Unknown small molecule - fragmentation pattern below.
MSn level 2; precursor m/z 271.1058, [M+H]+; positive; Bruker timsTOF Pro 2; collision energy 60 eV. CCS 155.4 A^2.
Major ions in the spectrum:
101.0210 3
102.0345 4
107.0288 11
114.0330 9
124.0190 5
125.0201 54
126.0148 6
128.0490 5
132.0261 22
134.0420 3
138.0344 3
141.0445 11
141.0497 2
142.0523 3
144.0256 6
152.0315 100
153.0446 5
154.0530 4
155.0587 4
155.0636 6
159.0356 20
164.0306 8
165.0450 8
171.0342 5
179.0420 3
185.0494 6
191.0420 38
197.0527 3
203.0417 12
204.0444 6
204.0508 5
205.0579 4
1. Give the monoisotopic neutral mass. 270.0980
2. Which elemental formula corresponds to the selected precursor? C13H14F3N2O+
3. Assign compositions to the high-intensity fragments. 191.0420 C10H5F2N2+; 159.0356 C9H4FN2+; 125.0201 C7H3F2+
4. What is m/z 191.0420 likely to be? C10H5F2N2+
5. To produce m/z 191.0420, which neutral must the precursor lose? C3H9FO
6. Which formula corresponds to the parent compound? C13H13F3N2O
7. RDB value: 7
8. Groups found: aniline nitrogen, nitrile, benzene ring, trifluoromethyl
9. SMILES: N#Cc1ccc(C(F)(F)F)c(NCC2CCOC2)c1
10. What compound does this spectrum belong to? 3-{[(oxolan-3-yl)methyl]amino}-4-(trifluoromethyl)benzonitrile
